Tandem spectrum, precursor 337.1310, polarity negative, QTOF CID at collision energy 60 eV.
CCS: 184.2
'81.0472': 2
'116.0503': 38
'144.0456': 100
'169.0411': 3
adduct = [M-H]-
neutral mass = 338.1379
formula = C18H18N4O3
smiles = Cn1ccnc1C1OCCC1NC(=O)c1cc2ccccc2[nH]c1=O
